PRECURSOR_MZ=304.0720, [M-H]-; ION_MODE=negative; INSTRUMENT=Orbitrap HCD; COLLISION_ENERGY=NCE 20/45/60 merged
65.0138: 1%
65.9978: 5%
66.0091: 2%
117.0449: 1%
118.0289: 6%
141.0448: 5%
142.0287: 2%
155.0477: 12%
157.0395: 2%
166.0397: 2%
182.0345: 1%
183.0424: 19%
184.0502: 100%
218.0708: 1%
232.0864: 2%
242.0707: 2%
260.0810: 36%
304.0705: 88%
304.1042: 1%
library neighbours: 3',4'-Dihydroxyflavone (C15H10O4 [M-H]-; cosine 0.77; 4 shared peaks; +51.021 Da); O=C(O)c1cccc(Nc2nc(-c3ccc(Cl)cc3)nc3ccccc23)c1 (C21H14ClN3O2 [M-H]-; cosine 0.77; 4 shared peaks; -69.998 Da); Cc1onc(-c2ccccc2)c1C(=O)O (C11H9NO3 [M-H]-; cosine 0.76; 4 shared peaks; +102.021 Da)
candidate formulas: C12H20ClN3S2 (+1.8 ppm), C9H12F5N3O3 (-2.0 ppm), C17H11N3O3 (-2.5 ppm), C10H16F4NO3P (-3.7 ppm), C10H16FN5OS2 (+4.1 ppm); 29 CHNOPSFCl formulas within 5 ppm
formula: C17H11N3O3
rdbe: 14
class: Benzoic acids and derivatives
smiles: n1cnc2c(oc3ccccc32)c1Nc1cccc(C(=O)O)c1
